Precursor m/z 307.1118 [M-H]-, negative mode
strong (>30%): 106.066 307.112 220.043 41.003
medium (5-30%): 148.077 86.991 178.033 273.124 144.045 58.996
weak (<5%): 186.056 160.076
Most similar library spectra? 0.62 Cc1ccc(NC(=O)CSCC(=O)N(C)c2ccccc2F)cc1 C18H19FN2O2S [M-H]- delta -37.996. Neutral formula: C15H20N2O3S. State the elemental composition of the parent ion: C15H19N2O3S-. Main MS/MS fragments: 220.043 C11H10NO2S-, 106.066 C7H8N-, 41.003 C2HO-. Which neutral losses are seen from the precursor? C4H9NO (morpholine) to 220.043. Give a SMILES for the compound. Cc1ccc(NC(=O)CSCC(=O)N2CCOCC2)cc1. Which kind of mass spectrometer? Orbitrap ID-X, MSn scans merged into one pseudo-MS2. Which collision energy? NCE 20/30/40/60 merged.
